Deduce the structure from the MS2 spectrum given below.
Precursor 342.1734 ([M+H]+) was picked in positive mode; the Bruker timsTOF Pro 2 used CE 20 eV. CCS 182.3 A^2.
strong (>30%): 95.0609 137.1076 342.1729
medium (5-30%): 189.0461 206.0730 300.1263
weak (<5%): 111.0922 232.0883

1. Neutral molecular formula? C18H20FN5O
2. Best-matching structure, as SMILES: CC(NC(=O)c1c[nH]nc1-c1ccccc1F)c1cnn(C(C)C)c1
